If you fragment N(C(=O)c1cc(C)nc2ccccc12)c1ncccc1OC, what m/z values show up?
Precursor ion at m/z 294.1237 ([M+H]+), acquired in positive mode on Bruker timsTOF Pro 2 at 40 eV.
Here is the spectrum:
strong (>30%): 142.0655 144.0809
medium (5-30%): 78.0340 115.0546 116.0517 170.0606 234.1028 250.0982 251.1042
weak (<5%): 101.0389 140.0497 151.0508 266.1289 276.1119
